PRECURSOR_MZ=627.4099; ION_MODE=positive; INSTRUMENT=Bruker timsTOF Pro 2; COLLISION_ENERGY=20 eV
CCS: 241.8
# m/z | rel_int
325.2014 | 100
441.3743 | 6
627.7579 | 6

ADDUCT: [2M+Na]+
FORMULA: C17H26N4O
